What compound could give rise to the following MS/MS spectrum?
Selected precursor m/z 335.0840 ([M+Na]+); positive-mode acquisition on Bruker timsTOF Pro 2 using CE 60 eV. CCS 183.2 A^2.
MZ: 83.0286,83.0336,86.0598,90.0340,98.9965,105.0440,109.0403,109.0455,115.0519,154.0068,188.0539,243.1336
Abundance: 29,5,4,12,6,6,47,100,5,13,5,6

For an [M+Na]+ ion, the uncharged species has mass 335.0840 - 22.9892 = 312.0948 Da.
Candidate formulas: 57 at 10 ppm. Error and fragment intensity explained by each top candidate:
C12H11F3N6O +0.4 ppm, 97%
C14H17FN2O3S +1.2 ppm, 97%
C15H10F2N6 +4.1 ppm, 95%
C8H18FN6O2PS +4.5 ppm, 100%
C12H14F2N6S -6.7 ppm, 97%
The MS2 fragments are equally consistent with C14H17FN2O3S and with C8H18FN6O2PS; C14H17FN2O3S is the formula (+1.2 ppm, RDBE 7).
Taking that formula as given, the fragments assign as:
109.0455 C7H6F+, loss of C7H11N2NaO3S; fluorobenzyl
105.0440 C6H5N2+, loss of C8H12FNaO3S
Fragment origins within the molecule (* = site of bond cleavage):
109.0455 *Cc1ccc(F)cc1
Structure: CC(C)(C)c1nc(CS(=O)(=O)Cc2ccc(F)cc2)no1 (C14H17FN2O3S).
Alternative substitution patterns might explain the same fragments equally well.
